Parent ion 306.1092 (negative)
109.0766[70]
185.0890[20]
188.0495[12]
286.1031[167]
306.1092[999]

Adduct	[M-H]-
Formula	C12H19F2N3O2S
Smiles	CC(C)n1cc(S(=O)(=O)NC2CCC(F)(F)CC2)cn1
Name	N-(4,4-difluorocyclohexyl)-1-(propan-2-yl)-1H-pyrazole-4-sulfonamide
Instrument	Orbitrap ID-X
Collision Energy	20% (normalized)
